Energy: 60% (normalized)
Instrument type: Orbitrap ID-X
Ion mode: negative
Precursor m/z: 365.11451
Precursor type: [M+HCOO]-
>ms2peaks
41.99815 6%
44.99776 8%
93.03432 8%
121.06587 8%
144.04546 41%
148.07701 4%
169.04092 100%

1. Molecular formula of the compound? C19H16N2O3
2. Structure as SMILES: N(C(=O)c1c[nH]c(=O)c2ccccc12)C1c2ccccc2OC1C
